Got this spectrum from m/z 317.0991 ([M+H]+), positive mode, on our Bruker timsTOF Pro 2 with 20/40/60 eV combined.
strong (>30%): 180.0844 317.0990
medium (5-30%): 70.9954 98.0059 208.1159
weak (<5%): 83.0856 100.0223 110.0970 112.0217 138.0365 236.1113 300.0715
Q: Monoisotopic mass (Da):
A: 316.0915
Q: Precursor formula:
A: C13H21N2O3S2+
Q: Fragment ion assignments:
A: 180.0844 C10H14NS+; 138.0365 C7H8NS+; 98.0059 C4H4NS+; 83.0856 C6H11+; 70.9954 C3H3S+
Q: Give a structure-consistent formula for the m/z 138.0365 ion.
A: C7H8NS+
Q: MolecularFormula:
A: C13H20N2O3S2
Q: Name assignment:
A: 2-[(2-cyclohexyl-1,3-thiazol-4-yl)methanesulfonyl]propanamide
Q: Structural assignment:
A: O=S(=O)(Cc1csc(C2CCCCC2)n1)C(C)C(N)=O
